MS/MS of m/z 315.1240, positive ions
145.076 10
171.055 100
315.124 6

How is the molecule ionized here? [M+H]+
Which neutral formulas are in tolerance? C19H14N4O (-0.1 ppm), C10H20ClFN4O4 (+3.2 ppm), C9H20FN4O5P (+3.8 ppm); 25 CHNOPSFCl formulas within 5 ppm
Formula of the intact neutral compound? C19H14N4O
Annotate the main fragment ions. 171.055 C10H7N2O+, 145.076 C9H9N2+
Functional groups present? urea, benzene ring, pyridine
Can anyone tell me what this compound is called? 1,3-Di-6-quinolylurea
Write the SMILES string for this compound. O=C(Nc1ccc2ncccc2c1)Nc1ccc2ncccc2c1
Instrument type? Orbitrap ID-X
CE: 30% (normalized)
